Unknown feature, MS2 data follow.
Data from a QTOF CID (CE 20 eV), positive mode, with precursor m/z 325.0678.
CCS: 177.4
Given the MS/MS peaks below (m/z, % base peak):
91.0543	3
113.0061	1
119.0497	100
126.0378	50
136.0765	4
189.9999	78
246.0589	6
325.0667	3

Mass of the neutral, [M+H]+ basis: 325.0678 - 1.0073 = 324.0605 Da
94 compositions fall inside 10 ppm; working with C14H16N2O3S2 (+0.9 ppm; RDBE 8).
Diagnostic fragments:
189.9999 C6H8NO2S2+, loss of C8H9NO
136.0765 C8H10NO+, loss of C6H7NO2S2
119.0497 C8H7O+, loss of C6H10N2O2S2
91.0543 C7H7+, loss of C7H10N2O3S2
Which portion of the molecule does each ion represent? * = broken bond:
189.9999 *Cc1ccc(S(=O)(=O)NC)s1
136.0765 *NC(=O)c1ccccc1C
119.0497 *C(=O)c1ccccc1C
91.0543 *c1ccccc1C
These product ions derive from N(Cc1ccc(S(=O)(=O)NC)s1)C(=O)c1ccccc1C, molecular formula C14H16N2O3S2.
